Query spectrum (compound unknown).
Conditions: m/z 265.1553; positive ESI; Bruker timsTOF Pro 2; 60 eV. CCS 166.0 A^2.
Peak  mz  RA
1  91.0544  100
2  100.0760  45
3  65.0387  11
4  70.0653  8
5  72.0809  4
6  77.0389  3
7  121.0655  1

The [M+H]+ assignment implies a neutral mass of 265.1553 - 1.0073 = 264.1480 Da.
Accurate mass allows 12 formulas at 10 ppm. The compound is C14H20N2O3 (+2.4 ppm, 6 rings plus double bonds).
My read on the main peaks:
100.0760 C5H10NO+, loss of C9H11NO2; methylene-morpholinium
91.0544 C7H7+, loss of C7H14N2O3; benzyl/tropylium
72.0809 C4H10N+, loss of C10H11NO3
70.0653 C4H8N+, loss of C10H13NO3
65.0387 C5H5+, loss of C9H16N2O3
Fragments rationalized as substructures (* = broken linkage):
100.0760 *CN1CCOCC1
91.0544 *Cc1ccccc1*
Assigned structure COc1ccccc1CNC(=O)CN1CCOCC1; molecular formula C14H20N2O3.
